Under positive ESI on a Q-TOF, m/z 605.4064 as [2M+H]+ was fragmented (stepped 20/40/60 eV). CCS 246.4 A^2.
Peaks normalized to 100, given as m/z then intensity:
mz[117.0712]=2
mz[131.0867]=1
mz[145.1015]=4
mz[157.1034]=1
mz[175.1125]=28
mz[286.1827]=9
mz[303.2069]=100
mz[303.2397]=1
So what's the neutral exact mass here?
302.1994
Molecular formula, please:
C18H26N2O2
Assign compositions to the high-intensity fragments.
303.2069 C18H27N2O2+, 286.1827 C18H24NO2+, 175.1125 C12H15O+, 145.1015 C11H13+
Give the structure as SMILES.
Cc1ccc(C2(C(=O)N3CCCC(N)C3)CCOCC2)cc1
